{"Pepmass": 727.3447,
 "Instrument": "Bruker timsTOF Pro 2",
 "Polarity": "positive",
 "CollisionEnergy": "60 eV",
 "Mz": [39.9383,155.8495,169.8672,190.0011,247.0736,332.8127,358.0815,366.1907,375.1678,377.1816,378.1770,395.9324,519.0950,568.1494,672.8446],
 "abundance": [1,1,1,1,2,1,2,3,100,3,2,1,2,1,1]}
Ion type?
[2M+Na]+
Q: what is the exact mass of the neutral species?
352.1787
Which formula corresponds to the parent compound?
C21H24N2O3
Elemental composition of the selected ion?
C42H48N4NaO6+
What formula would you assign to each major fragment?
375.1678 C21H24N2NaO3+
Molecular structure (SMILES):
c1cc(CC(C)NC(=O)c2ccc3c(c2)OCC(=O)N3)ccc1C(C)C
